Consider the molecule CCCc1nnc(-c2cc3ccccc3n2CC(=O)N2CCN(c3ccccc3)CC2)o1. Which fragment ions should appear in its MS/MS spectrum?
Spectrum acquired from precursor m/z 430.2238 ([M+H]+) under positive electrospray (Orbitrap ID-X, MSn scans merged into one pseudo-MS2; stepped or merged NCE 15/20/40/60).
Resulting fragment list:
high (> 30 %):
144.0442 [C9H6NO+], 240.1131 [C14H14N3O+], 268.1079 [C15H14N3O2+]
mid (5–30 %):
89.0384 [C7H5+], 116.0493 [C8H6N+], 171.0552 [C10H7N2O+], 172.0630 [C10H8N2O+], 430.2232 [C25H28N5O2+]
